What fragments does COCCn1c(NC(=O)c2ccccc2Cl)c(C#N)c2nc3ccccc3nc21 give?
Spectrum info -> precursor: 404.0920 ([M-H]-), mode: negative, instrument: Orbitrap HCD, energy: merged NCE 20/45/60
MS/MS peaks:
strong (>30%): 404.0922 [C21H15ClN5O2-]
medium (5-30%): 372.0655 [C20H11ClN5O-] 234.0415 [C12H4N5O-] 310.0731 [C18H8N5O-]
weak (<5%): 267.0884 [C14H11N4O2-] 193.0512 [C11H5N4-] 41.9981 [CNO-] 235.0620 [C13H7N4O-]
